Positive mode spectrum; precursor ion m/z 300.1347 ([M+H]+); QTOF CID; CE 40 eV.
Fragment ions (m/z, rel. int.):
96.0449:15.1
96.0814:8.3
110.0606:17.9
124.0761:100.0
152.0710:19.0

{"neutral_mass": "299.1270", "precursor_ion": "C16H18N3O3+", "formula": "C16H17N3O3", "rdbe": "10", "groups": "methoxy, benzene ring", "smiles": "COc1ccccc1-c1noc(CCCc2ncc(C)o2)n1"}
